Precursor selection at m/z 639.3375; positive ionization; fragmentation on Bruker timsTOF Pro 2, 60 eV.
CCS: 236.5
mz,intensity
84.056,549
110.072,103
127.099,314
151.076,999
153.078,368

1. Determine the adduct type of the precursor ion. [2M+H]+
2. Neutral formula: C15H21N5O3
3. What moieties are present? methoxy, urea, benzene ring
4. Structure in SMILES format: Cn1cnnc1C(C)NC(=O)NCc1ccc(OC)c(OC)c1
